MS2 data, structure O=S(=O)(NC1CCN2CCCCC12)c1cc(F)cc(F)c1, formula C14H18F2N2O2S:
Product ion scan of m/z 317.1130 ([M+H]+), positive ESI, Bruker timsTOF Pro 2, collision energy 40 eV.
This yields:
69.0573:161 82.0652:77 83.0734:36 84.0808:185 94.0654:69 96.0811:810 97.0886:730 111.0918:153 112.0997:207 122.0967:102 124.1126:999 317.1137:807
Collision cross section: 168.7
